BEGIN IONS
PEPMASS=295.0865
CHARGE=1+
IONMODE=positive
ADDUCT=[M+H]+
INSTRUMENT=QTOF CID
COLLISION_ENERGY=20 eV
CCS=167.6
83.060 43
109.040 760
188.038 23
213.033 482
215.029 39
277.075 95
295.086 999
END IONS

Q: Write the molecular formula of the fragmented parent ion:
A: C12H15N4O3S+
Q: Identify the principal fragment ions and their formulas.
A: 277.075 C12H13N4O2S+; 213.033 C8H9N2O3S+; 109.040 C5H5N2O+; 83.060 C4H7N2+
Q: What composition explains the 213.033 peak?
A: C8H9N2O3S+
Q: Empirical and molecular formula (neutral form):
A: C12H14N4O3S
Q: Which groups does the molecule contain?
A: ester, amide, methoxy, pyrazole, thiazole
Q: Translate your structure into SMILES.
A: CCc1nc(NC(=O)c2ccnn2C)sc1C(=O)OC
